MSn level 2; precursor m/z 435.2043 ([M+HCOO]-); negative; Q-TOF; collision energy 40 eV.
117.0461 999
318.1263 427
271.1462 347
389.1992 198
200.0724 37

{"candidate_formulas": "C15H28ClFN8O (+0.6 ppm), C23H26N4O2 (+1.3 ppm), C20H30ClF3N2 (+2.9 ppm), C11H32ClN8O3P (+9.6 ppm); 76 CHNOPSFCl formulas within 10 ppm", "formula": "C23H26N4O2", "fragments": "389.1992 C23H25N4O2-, 318.1263 C19H16N3O2-, 271.1462 C16H19N2O2-, 200.0724 C12H10NO2-, 117.0461 C7H5N2-", "smiles": "CC(C)N1CC(C(=O)NCc2ccc(Cn3cnc4ccccc43)cc2)CC1=O", "name": "N-({4-[(1H-1,3-benzodiazol-1-yl)methyl]phenyl}methyl)-5-oxo-1-(propan-2-yl)pyrrolidine-3-carboxamide"}
